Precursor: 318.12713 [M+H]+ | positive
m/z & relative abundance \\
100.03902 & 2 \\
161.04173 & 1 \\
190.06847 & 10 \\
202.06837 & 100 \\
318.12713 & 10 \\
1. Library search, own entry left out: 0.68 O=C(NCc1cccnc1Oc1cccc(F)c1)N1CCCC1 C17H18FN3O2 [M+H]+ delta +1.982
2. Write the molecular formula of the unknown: C16H19N3O2S
3. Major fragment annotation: 202.06837 C12H12NS+, 190.06847 C11H12NS+
4. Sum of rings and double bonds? 9
5. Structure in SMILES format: CC(=O)NCC(=O)NCc1sc(-c2ccccc2C)nc1C
6. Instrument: Orbitrap ID-X
7. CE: NCE 20%
